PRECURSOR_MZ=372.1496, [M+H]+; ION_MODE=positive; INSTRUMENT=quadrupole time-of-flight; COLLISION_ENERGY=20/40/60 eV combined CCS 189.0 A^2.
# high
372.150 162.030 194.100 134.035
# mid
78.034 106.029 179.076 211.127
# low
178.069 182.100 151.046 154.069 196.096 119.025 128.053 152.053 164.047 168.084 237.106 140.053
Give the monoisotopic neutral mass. 371.1416. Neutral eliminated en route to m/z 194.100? C7H6N4O2. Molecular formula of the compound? C18H21N5O2S. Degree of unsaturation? 11. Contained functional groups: amide, pyridine, piperidine, thiazole. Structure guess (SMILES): CC(C)c1csc(C2CCCN(C(=O)c3ccc4n[nH]c(=O)n4c3)C2)n1.
